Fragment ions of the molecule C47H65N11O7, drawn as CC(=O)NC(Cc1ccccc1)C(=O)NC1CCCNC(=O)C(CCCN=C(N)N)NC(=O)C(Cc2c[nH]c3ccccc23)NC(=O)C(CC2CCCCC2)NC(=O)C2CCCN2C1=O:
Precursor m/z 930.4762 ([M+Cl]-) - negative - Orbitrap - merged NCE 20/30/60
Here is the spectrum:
Tall:
113.0714, 123.0321, 152.0825, 194.1041, 207.0879, 266.1867, 549.3202, 894.4964
